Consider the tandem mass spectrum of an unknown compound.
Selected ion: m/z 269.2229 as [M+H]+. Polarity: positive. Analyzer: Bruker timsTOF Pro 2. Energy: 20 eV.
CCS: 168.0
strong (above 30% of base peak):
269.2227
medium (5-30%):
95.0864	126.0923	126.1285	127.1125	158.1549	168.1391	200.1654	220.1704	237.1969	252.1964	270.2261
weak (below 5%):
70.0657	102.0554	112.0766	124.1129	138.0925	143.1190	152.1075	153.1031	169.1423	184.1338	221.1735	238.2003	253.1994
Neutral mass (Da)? 268.2151
Precursor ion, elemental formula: C15H29N2O2+
What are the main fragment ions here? 252.1964 C15H26NO2+, 220.1704 C14H22NO+, 126.1285 C8H16N+
Any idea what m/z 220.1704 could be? C14H22NO+
What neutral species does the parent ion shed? H3N (ammonia) to 252.1964
Empirical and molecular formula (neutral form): C15H28N2O2
Degree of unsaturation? 3
Structural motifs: amide, methoxy, primary amine
Which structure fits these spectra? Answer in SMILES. C(C(=O)N(C)C1CC(C)(OC)C1(C)C)C1(N)CCC1
Compound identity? 2-(1-aminocyclobutyl)-N-(3-methoxy-2,2,3-trimethylcyclobutyl)-N-methylacetamide
